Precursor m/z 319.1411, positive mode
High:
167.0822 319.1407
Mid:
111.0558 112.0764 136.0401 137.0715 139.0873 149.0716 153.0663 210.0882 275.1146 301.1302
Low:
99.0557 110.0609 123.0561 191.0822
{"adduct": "[M+H]+", "neutral_mass": "318.1328", "formula": "C15H18N4O4", "rdbe": "9", "groups": "amide, pyrazole", "smiles": "Cn1cc(OC2COCC2NC(=O)c2cc(C3CC3)on2)cn1", "instrument": "Bruker timsTOF Pro 2", "collision_energy": "20 eV"}
